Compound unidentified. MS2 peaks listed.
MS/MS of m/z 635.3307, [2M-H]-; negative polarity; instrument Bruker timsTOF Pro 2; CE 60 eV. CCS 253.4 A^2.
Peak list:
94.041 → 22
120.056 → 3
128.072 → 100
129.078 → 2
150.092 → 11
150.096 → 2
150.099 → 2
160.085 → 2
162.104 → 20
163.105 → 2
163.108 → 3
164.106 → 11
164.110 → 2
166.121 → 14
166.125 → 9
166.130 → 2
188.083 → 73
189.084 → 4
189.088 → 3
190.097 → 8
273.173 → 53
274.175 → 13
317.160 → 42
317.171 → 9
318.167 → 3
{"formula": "C16H22N4O3", "smiles": "O=C(O)C1CCCCN1C(=O)C1CCN(c2cnccn2)CC1"}
